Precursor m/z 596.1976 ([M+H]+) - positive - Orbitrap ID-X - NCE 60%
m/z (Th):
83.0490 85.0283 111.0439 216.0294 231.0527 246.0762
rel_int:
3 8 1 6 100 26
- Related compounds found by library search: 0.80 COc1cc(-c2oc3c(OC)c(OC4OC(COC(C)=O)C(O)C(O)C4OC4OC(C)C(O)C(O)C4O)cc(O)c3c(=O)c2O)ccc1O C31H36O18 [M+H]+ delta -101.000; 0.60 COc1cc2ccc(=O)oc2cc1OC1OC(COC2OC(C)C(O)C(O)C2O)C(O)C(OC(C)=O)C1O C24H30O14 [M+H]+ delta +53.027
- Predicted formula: C27H33NO14
- MS2 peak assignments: 246.0762 C13H12NO4+, 231.0527 C12H9NO4+, 85.0283 C4H5O2+, 83.0490 C5H7O+
- Chemotaxonomic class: Organic oxygen compounds > Organooxygen compounds > Carbohydrates and carbohydrate conjugates
- Please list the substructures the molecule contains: ester, alcohol, methoxy, glycoside, benzene ring, pyridine, furan
- Putative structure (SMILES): COc1c2ccoc2nc2c(OC)c(OC3OC(C)C(O)C(OC4OC(CO)C(O)C(O)C4O)C3OC(C)=O)ccc12
- Known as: Haplosidine
- What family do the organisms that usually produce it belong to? Rutaceae
